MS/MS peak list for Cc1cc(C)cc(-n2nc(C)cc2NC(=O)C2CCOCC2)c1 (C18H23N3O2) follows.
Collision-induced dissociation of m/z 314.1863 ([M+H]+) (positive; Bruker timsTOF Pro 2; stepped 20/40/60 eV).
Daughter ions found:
- intense, > 30 %: 146.085 / 202.135 [C12H16N3+] / 314.187 [C18H24N3O2+]
- moderate, 5–30 %: 134.097 / 145.079 / 161.108
- faint, ≤ 5 %: 120.081 / 144.081
CCS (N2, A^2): 178.9
